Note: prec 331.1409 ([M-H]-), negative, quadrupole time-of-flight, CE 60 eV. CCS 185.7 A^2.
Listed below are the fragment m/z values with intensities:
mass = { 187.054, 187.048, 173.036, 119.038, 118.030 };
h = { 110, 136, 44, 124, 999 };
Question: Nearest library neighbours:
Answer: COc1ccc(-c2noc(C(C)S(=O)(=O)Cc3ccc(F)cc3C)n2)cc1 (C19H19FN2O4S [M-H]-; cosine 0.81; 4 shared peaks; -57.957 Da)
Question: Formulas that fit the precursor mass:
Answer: C16H20N4O4 (-0.8 ppm), C12H24F3N2O3P (+1.5 ppm), C9H17F5N8 (-4.4 ppm), C10H25ClN4O6 (+5.8 ppm), C14H19F3N4O2 (+6.5 ppm); 49 CHNOPSFCl formulas within 10 ppm
Question: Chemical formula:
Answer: C16H20N4O4
Question: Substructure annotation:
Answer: amide; methoxy; benzene ring
Question: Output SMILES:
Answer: CNC(=O)CCNC(=O)CCc1nc(-c2ccc(OC)cc2)no1
